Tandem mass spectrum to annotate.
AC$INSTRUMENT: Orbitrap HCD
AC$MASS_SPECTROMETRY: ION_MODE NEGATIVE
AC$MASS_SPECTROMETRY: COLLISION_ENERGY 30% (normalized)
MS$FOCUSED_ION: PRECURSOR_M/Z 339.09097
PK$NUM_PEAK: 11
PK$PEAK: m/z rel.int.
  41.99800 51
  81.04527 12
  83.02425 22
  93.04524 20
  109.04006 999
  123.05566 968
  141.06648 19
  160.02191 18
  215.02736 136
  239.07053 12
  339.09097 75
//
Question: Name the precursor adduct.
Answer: [M-H]-
Question: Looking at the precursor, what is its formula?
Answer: C17H15N4O2S-
Question: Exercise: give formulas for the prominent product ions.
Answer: 215.02736 C11H7N2OS-; 123.05566 C6H7N2O-; 109.04006 C5H5N2O-; 41.99800 CNO-
Question: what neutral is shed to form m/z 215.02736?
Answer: C6H8N2O
Question: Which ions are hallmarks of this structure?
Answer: 41.99800 = cyanate
Question: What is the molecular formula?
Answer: C17H16N4O2S
Question: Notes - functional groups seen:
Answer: amide, pyridine, thiophene, pyrimidine
Question: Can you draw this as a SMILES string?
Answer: C(=O)(Cn1cnc(C)cc1=O)NCc1cccnc1-c1cccs1
